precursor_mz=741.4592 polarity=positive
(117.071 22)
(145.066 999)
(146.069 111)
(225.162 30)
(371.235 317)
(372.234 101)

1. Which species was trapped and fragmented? [2M+H]+
2. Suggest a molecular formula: C22H30N2O3
3. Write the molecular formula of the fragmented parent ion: C44H61N4O6+
4. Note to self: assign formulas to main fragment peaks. 371.235 C22H31N2O3+, 145.066 C10H9O+
5. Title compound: 4-[1-(2,3-dihydro-1H-indene-5-carbonyl)piperidine-4-carbonyl]-2,6-dimethylmorpholine
6. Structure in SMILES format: c12cc(C(=O)N3CCC(C(=O)N4CC(C)OC(C)C4)CC3)ccc1CCC2
7. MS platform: Bruker timsTOF Pro 2
8. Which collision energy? 60 eV
9. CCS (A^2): 294.6
